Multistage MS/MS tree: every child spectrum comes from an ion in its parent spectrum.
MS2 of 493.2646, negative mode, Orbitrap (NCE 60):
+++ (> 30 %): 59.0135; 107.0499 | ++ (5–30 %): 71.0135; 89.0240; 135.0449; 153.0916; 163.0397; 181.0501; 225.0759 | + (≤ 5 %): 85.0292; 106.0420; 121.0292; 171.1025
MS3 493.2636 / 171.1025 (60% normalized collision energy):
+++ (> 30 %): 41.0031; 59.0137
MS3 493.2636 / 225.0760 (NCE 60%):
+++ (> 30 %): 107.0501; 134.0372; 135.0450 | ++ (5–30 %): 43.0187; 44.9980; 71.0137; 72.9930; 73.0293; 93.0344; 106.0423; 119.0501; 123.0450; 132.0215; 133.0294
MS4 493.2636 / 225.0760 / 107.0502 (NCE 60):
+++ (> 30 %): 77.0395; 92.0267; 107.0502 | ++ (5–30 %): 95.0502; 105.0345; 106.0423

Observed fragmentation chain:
C23H41O11-, minus C14H26O8 gives C9H15O3-
C23H41O11-, minus C12H28O6 gives C11H13O5-, minus C4H6O4 gives C7H7O-
Anyone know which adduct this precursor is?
[M-H]-
Deduce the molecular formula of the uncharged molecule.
C23H42O11
Write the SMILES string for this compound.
CCC(C)C(CC(O)CC(=O)O)OC(=O)CC(O)CC(OC1OC(CO)C(O)C1O)C(C)CC
